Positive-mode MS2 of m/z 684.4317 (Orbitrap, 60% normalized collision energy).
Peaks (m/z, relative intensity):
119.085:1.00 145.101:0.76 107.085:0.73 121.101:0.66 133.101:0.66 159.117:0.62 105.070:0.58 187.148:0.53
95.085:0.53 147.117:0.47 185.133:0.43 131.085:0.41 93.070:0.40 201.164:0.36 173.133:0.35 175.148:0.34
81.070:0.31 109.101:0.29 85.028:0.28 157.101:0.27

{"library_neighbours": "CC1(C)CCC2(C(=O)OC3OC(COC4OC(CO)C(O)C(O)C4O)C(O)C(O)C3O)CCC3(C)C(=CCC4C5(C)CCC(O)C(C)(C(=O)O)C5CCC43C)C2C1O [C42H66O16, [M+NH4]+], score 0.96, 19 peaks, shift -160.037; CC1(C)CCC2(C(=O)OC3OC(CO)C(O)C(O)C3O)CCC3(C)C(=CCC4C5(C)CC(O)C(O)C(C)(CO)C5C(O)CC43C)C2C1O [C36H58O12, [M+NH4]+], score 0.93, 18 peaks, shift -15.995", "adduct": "[M+NH4]+", "neutral_mass": "666.3979", "formula": "C36H58O11", "precursor_ion": "C36H62NO11+", "fragments": "187.148 C14H19+, 159.117 C12H15+, 145.101 C11H13+, 133.101 C10H13+, 121.101 C9H13+, 119.085 C9H11+, 107.085 C8H11+, 105.070 C8H9+", "smiles": "C12(C)CC(O)C(O)C(C)(C)C1C(O)CC1(C)C2CC=C2C3C(O)C(C)(C)CCC3(C(=O)OC3OC(CO)C(O)C(O)C3O)CCC21C"}
